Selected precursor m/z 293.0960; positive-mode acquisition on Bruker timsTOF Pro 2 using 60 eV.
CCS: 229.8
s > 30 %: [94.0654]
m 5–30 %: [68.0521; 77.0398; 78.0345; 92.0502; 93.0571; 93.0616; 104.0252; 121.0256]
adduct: [M+H]+
neutral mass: 292.0882
fragments: 94.0654 C6H8N+; 92.0502 C6H6N+; 78.0345 C5H4N+
diagnostic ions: 77.0398 = phenyl
formula: C14H16N2O3S
smiles: Cn1cccc1CNC(=O)c1ccc(S(C)(=O)=O)cc1
